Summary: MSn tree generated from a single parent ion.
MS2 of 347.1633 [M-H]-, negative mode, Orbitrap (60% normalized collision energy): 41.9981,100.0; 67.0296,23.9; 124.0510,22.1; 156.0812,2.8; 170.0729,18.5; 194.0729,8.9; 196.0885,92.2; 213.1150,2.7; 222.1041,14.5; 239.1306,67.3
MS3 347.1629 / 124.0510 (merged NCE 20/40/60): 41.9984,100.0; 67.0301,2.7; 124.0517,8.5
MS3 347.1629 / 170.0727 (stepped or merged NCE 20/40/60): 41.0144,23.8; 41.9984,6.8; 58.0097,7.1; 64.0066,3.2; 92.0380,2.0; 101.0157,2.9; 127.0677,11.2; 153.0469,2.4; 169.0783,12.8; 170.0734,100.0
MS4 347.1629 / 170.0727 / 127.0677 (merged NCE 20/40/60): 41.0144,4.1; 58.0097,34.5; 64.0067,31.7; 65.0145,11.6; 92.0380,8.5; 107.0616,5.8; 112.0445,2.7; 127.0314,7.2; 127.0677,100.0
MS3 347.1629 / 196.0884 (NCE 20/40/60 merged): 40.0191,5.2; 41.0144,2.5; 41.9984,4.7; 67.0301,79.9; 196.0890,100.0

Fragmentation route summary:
C16H20FN6O2-, minus C11H14FN3O gives C5H6N3O-
1. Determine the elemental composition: C16H21FN6O2
2. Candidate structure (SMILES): CC(C)c1nc(N2CCN(C(=O)Cn3cccn3)CC2)[nH]c(=O)c1F
